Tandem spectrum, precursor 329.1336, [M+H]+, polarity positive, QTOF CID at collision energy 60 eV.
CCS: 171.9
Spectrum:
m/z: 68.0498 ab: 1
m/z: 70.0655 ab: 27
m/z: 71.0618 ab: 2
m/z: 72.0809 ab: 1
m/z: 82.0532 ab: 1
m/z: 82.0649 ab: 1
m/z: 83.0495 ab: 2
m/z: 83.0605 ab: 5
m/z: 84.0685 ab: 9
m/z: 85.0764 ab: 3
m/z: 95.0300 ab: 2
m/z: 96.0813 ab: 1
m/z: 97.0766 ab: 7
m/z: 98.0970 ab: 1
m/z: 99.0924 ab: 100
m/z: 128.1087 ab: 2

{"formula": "C15H21FN2O3S", "smiles": "O=S(=O)(c1ccccc1F)N1CCN(CC2CCOC2)CC1"}
